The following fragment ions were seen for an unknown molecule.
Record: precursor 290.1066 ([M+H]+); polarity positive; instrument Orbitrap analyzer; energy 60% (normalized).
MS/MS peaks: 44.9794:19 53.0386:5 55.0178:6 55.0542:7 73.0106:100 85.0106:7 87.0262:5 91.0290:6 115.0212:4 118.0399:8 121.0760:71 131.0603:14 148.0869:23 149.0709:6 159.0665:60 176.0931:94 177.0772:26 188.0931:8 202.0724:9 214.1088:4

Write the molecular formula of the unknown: C13H15N5OS. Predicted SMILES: Cc1nc(-c2ccnc(NC(=O)CC3CSC3)c2)n[nH]1.
